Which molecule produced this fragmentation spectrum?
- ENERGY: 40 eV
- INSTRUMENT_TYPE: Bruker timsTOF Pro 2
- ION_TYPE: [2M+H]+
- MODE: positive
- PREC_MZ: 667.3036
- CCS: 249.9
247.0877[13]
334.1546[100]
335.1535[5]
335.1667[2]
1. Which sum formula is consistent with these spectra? C20H19N3O2
2. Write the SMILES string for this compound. O=C(c1cccc(-n2nccc2-c2ccccc2)c1)N1CCOCC1
3. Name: 4-[3-(5-phenyl-1H-pyrazol-1-yl)benzoyl]morpholine
